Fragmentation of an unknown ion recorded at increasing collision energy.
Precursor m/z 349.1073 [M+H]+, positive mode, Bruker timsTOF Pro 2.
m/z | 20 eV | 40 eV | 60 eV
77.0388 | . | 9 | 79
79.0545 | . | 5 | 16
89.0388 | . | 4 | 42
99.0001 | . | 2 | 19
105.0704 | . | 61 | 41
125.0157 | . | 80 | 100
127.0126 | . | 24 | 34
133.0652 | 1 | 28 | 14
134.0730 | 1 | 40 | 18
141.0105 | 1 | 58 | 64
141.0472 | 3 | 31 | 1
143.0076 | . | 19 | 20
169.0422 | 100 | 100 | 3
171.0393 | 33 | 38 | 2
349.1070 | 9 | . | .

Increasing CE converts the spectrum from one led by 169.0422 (C9H10ClO+) to one led by 125.0157 (C7H6Cl+).
Fragments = 169.0422 C9H10ClO+, 141.0472 C8H10Cl+, 141.0105 C7H6ClO+, 133.0652 C9H9O+, 125.0157 C7H6Cl+, 105.0704 C8H9+, 99.0001 C5H4Cl+, 89.0388 C7H5+
Formula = C16H17ClN4O3
Smiles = CCOc1cccc(Cl)c1Cn1cnc2c1c(=O)n(C)c(=O)n2C
